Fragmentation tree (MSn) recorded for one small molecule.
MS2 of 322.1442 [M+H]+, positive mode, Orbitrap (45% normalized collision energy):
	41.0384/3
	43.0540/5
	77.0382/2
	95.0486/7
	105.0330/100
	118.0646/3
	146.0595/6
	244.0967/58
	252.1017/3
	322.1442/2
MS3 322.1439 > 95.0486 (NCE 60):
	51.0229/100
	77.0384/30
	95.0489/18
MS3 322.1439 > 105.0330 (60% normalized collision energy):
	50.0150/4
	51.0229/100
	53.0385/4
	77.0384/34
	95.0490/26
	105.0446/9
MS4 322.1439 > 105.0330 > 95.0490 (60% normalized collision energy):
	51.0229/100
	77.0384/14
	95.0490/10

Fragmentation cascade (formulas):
C20H20NO3+ -(C13H15NO2)-> C7H5O+
Best-fit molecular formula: C20H19NO3
How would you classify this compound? Organic oxygen compounds / Organooxygen compounds
Structure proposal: Cc1c(C(=O)c2ccccc2)oc2cc(NC(=O)C(C)C)ccc12
